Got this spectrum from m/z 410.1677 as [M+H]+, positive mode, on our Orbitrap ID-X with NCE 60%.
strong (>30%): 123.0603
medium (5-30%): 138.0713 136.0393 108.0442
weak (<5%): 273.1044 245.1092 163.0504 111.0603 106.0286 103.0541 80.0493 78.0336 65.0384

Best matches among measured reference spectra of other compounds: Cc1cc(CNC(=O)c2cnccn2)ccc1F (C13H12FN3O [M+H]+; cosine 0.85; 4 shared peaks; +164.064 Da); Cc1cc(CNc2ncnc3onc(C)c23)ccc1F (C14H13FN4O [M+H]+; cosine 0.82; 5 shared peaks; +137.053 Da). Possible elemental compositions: C23H21F2N3O2 (+0.6 ppm), C28H24ClN (+1.7 ppm), C17H27Cl2F2N5 (-1.8 ppm); 73 CHNOPSFCl formulas within 5 ppm. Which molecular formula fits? C23H21F2N3O2. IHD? 14. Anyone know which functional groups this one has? amide; benzene ring; pyridine; aryl fluoride. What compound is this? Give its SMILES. Cc1cc(CNC(=O)c2cncc(C(=O)NCc3ccc(F)c(C)c3)c2)ccc1F.
